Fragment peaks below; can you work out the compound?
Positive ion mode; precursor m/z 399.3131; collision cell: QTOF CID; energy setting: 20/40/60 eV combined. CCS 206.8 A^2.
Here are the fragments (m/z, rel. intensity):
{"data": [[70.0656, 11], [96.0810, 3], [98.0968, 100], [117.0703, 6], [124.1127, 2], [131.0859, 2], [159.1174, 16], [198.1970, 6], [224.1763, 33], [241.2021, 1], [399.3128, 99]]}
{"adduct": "[M+H]+", "formula": "C24H38N4O", "smiles": "CC(NC(=O)NC1CCN(C2CCN(C)CC2)CC1)c1ccc2c(c1)CCCC2", "name": "3-{1'-methyl-[1,4'-bipiperidin]-4-yl}-1-[1-(5,6,7,8-tetrahydronaphthalen-2-yl)ethyl]urea"}
